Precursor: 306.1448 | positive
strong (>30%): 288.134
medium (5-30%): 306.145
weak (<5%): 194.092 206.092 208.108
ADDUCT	[M+H]+
FORMULA	C15H19N3O4
FRAGMENTS	288.134 C15H18N3O3+
GROUPS	amide; alcohol; tertiary amine; piperazine; furan
SMILES	Cc1cc(C(=O)N2CCN(CC(O)c3ccco3)CC2)no1
INSTRUMENT	Orbitrap ID-X
COLLISION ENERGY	NCE 15
